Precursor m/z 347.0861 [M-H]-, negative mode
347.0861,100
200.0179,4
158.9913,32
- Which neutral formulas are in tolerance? C15H19F3N2S2 (-2.3 ppm), C17H17FN2O3S (-2.9 ppm), C11H17ClN6O5 (-4.4 ppm), C13H19ClFN4O2P (+4.5 ppm), C25H13FO (-4.8 ppm); 56 CHNOPSFCl formulas within 5 ppm
- Write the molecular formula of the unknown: C17H17FN2O3S
- Write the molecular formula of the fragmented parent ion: C17H16FN2O3S-
- Proposed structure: Cc1ccc(N2CCC(NS(=O)(=O)c3cccc(F)c3)C2=O)cc1
- Identify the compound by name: 3-FLUORO-N-[1-(4-METHYLPHENYL)-2-OXOPYRROLIDIN-3-YL]BENZENE-1-SULFONAMIDE
- Instrument: Orbitrap ID-X
- Which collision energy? NCE 20%
